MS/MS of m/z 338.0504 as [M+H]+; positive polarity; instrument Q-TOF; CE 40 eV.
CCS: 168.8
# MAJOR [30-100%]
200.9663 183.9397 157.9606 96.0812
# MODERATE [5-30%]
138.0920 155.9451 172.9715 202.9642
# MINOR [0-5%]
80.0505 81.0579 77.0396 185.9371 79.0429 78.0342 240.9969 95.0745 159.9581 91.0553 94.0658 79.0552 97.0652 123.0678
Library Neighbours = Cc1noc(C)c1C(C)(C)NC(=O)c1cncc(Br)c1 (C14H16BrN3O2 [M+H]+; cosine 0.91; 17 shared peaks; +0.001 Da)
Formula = C14H16BrN3O2
Fragments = 200.9663 C6H6BrN2O+; 183.9397 C6H3BrNO+; 157.9606 C5H5BrN+; 138.0920 C8H12NO+; 96.0812 C6H10N+
Smiles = c1(C)onc(C)c1C(C)(C)NC(=O)c1ccncc1Br
